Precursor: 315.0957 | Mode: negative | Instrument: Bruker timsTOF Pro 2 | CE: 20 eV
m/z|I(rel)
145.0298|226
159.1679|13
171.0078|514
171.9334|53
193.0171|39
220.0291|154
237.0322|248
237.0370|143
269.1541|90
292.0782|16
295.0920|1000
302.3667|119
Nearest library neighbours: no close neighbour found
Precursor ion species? [M-H]-
Neutral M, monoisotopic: 316.1035
MolecularFormula: C14H15F3N2O3
Assign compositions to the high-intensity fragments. 295.0920 C14H13F2N2O3-
Q: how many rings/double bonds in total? 7
Tentative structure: COC1CC(C(N)=O)N(C(=O)Cc2cc(F)c(F)cc2F)C1
Proposed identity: (2S,4S)-4-methoxy-1-[2-(2,4,5-trifluorophenyl)acetyl]pyrrolidine-2-carboxamide
